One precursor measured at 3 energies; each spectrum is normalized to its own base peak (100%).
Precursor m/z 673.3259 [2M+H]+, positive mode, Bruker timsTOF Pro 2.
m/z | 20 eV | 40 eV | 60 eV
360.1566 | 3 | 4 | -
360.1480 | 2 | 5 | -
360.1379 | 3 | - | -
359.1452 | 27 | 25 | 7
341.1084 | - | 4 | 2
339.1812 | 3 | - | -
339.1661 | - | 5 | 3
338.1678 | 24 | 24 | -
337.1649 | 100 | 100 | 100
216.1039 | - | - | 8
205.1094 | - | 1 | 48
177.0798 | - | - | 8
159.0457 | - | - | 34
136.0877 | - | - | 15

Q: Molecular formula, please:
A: C19H20N4O2
Q: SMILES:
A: Cc1cccc2cc(C(=O)N3CCCN(c4cccnn4)CC3)oc12
